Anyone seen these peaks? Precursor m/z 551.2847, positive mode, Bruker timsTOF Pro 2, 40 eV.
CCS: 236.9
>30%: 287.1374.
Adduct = [2M+Na]+
Formula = C14H20N2O3
Precursor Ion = C28H40N4NaO6+
Fragments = 287.1374 C14H20N2NaO3+
Rdbe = 6
